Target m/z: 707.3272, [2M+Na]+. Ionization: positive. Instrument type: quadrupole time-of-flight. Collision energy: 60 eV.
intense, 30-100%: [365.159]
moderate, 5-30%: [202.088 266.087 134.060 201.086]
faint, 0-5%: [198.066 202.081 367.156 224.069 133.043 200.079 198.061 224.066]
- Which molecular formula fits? C18H22N4O3
- Can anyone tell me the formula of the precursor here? C36H44N8NaO6+
- Proposed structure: CC(=O)NC(C)(C)c1noc(-c2ccccc2N(C)C(=O)C2CC2)n1
- Which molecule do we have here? N-{2-[3-(2-acetamidopropan-2-yl)-1,2,4-oxadiazol-5-yl]phenyl}-N-methylcyclopropanecarboxamide
